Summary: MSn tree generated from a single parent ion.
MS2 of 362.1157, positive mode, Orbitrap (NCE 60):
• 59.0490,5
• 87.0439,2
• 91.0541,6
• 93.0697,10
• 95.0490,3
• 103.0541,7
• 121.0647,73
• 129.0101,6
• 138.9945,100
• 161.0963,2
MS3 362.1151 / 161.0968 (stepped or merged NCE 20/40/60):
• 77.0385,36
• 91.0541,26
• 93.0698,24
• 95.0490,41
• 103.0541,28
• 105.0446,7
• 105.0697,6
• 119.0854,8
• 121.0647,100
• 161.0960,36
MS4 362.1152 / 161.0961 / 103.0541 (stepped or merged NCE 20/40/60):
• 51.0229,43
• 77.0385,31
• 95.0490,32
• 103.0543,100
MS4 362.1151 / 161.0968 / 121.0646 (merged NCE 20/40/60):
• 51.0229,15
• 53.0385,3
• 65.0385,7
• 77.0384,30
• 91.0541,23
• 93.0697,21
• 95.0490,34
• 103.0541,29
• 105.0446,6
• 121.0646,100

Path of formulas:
C19H21ClNO4+, minus C8H8ClNO3 gives C11H13O+, minus C3H6O gives C8H7+
C19H21ClNO4+, minus C8H8ClNO3 gives C11H13O+, minus C3H4 gives C8H9O+
1. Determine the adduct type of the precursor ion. [M+H]+
2. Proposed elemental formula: C19H20ClNO4
3. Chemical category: Benzene and substituted derivatives / Phenoxyacetic acid derivatives
4. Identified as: bezafibrate
5. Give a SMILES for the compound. c1(C(=O)NCCc2ccc(OC(C)(C)C(=O)O)cc2)ccc(Cl)cc1
